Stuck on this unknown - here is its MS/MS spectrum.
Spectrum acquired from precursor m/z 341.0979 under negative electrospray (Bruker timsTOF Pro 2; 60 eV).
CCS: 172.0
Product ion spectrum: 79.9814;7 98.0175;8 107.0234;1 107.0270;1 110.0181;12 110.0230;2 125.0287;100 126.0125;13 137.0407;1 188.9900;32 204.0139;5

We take [M-H]-, so the intact neutral weighs 341.0979 + 1.0073 = 342.1052 Da.
Formula: C15H19FN2O4S, +0.6 ppm, RDBE 7 (one of 85 candidates at 10 ppm).
Fragment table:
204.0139 C7H7FNO3S-, loss of C8H11NO
188.9900 C6H4FNO3S-, loss of C9H14NO
110.0181 C6H3FO-, loss of C9H15N2O3S
79.9814 H2NO2S-, loss of C15H16FNO2
Bond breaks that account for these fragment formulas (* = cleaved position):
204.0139 *NS(=O)(=O)c1ccc(F)c(OC)c1
188.9900 *NS(=O)(=O)c1ccc(F)c(O*)c1
110.0181 *Oc1cc(*)ccc1F
79.9814 *NS(*)(=O)=O
Record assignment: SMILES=CCC(NS(=O)(=O)c1ccc(F)c(OC)c1)c1c(C)noc1C; formula=C15H19FN2O4S
